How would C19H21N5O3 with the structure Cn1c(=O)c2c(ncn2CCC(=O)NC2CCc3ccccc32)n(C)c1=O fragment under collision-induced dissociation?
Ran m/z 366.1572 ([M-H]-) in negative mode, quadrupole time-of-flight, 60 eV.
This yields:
Dominant [> 30 %]:
179.0576	164.0342	122.0355
Intermediate [5–30 %]:
94.0394
Minor [≤ 5 %]:
180.0669
CCS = 192.5
